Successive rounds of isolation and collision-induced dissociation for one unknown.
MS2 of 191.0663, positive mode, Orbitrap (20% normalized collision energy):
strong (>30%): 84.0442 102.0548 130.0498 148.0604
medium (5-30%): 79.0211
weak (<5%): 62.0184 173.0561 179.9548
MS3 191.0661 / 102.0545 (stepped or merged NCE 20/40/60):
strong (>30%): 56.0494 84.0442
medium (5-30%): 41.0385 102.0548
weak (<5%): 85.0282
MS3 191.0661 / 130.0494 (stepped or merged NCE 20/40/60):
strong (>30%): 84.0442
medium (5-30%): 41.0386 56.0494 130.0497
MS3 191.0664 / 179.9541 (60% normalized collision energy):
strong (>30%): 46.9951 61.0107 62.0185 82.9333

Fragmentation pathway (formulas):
C6H11N2O5+, minus C2H3NO3 gives C4H8NO2+
C6H11N2O5+, minus CH3NO2 gives C5H8NO3+
Question: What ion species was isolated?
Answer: [M+H]+
Question: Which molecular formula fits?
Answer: C6H10N2O5
Question: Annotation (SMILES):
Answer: NC(=O)NC(CCC(=O)O)C(=O)O
Question: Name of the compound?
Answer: Carglumic acid
